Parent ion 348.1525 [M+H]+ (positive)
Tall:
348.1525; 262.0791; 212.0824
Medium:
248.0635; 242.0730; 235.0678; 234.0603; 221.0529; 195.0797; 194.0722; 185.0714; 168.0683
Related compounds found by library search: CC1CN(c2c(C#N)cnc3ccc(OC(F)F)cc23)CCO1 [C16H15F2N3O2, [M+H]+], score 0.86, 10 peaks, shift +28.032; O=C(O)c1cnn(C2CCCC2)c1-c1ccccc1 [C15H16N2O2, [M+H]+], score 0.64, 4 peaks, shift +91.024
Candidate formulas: C13H22F5N3S (-0.7 ppm), C18H19F2N3O2 (+2.0 ppm), C11H27FN3O4PS (+2.4 ppm), C14H28Cl2FNO3 (+6.3 ppm); 62 CHNOPSFCl formulas within 10 ppm
What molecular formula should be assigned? C18H19F2N3O2
Which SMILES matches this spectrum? CC(C)C1CN(c2c(C#N)cnc3ccc(OC(F)F)cc23)CCO1
MS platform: Bruker timsTOF Pro 2
CE: 40 eV
Collision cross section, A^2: 179.3
